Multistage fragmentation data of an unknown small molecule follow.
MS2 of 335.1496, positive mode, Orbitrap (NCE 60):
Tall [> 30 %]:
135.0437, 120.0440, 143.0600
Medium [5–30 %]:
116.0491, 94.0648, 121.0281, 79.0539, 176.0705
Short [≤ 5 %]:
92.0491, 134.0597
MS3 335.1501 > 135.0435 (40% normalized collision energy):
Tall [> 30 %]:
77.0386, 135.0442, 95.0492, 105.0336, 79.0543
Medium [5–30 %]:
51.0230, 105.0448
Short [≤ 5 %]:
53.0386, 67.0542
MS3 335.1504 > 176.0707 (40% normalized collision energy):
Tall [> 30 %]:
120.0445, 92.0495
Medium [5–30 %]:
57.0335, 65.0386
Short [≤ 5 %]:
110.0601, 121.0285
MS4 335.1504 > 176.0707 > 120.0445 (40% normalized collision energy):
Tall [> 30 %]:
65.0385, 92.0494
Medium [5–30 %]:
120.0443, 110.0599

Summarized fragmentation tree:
C19H19N4O2+ -(C9H9N3)-> C10H10NO2+ -(C3H4O)-> C7H6NO+
Adduct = [M+H]+
Formula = C19H18N4O2
Smiles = CCC(=O)Nc1ccc(C(=O)NN=Cc2c[nH]c3ccccc23)cc1
Name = N-(4-{[2-(1H-indol-3-ylmethylene)hydrazino]carbonyl}phenyl)propanamide
